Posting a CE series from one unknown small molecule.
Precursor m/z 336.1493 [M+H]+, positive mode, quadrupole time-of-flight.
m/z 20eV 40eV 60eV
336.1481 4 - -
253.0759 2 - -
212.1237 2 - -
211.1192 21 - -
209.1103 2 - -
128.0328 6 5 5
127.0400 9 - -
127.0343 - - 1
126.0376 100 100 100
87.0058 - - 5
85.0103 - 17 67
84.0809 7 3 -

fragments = 211.1192 C9H15N4O2+, 126.0376 C6H8NS+
formula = C15H21N5O2S
smiles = COC(=O)c1cn(C2CCN(Cc3sc(C)nc3C)CC2)nn1
